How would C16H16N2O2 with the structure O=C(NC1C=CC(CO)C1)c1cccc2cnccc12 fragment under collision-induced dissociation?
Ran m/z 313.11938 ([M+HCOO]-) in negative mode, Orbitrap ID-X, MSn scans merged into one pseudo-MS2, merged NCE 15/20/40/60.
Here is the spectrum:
41.99835 / 547
44.99772 / 306
128.05063 / 171
171.05651 / 1000
267.11386 / 717
